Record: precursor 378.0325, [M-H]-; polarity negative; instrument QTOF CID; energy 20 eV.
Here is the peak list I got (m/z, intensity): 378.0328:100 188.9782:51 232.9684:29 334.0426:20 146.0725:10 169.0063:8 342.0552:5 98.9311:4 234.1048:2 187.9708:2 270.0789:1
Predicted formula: C16H14ClN3O4S. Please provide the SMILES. CNc1ccc(C#N)cc1NS(=O)(=O)c1cc(C(=O)O)cc(C)c1Cl. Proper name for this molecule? 4-chloro-3-{[5-cyano-2-(methylamino)phenyl]sulfamoyl}-5-methylbenzoic acid.
